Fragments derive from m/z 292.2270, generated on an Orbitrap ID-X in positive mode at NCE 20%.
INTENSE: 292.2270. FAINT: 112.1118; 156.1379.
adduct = [M+H]+
formula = C18H29NO2
smiles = C1CCN(CC(O)COc2cc(C)cc(C)c2C)C(C)C1
